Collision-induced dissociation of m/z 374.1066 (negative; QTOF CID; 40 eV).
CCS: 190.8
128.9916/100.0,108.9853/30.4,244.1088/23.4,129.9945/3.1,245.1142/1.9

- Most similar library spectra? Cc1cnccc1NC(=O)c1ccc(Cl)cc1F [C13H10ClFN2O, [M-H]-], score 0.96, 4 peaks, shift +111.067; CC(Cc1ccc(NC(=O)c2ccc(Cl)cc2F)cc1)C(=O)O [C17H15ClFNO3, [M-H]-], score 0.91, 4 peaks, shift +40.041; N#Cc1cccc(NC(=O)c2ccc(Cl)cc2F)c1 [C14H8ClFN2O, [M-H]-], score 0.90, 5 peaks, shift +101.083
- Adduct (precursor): [M-H]-
- Candidate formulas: C9H17ClF3N9O2 (-1.9 ppm), C12H15F6N5O2 (+2.4 ppm), C19H19ClFN3O2 (-2.9 ppm), C12H19ClFN9S (-4.8 ppm); 105 CHNOPSFCl formulas within 10 ppm
- Give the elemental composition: C19H19ClFN3O2
- Which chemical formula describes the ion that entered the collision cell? C19H18ClFN3O2-
- In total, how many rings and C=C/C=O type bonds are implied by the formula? 11
- Canonical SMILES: C(N)(=O)c1ccc(N2CCCCC2)c(NC(=O)c2ccc(Cl)cc2F)c1
